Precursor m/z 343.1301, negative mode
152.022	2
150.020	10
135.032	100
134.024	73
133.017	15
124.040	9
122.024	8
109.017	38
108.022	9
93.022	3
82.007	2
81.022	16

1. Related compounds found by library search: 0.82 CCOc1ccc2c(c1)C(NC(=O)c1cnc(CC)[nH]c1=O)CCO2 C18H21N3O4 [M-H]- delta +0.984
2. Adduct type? [M-H]-
3. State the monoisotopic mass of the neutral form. 344.1372
4. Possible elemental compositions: C18H20N2O5 (+0.4 ppm), C16H25FN2OS2 (-5.4 ppm), C10H25ClN6O3S (-6.9 ppm), C12H18F2N8S (+8.9 ppm); 71 CHNOPSFCl formulas within 10 ppm
5. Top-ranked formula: C18H20N2O5
6. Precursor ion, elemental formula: C18H19N2O5-
7. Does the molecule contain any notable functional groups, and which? amide; methoxy; benzene ring; pyridine
8. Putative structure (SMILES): CCOc1ccc2c(c1)C(NC(=O)c1c[nH]c(=O)cc1OC)CCO2
9. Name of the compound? N-(6-ethoxy-3,4-dihydro-2H-1-benzopyran-4-yl)-4-methoxy-6-oxo-1,6-dihydropyridine-3-carboxamide
10. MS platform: Bruker timsTOF Pro 2
11. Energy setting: 60 eV
12. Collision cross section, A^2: 188.8
